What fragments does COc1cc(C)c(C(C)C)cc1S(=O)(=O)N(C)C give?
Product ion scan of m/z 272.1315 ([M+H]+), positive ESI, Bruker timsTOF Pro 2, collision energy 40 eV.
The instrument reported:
77.0387=13 [C6H5+]
79.0546=8
91.0544=20 [C7H7+]
93.0701=11 [C7H9+]
103.0545=6 [C8H7+]
105.0702=100 [C8H9+]
109.0650=3
115.0542=4
117.0701=4 [C9H9+]
118.0774=4 [C9H10+]
121.0651=12 [C8H9O+]
131.0860=4 [C10H11+]
133.0651=30
133.1017=6 [C10H13+]
136.0885=4
148.0890=5 [C10H12O+]
CCS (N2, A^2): 162.2
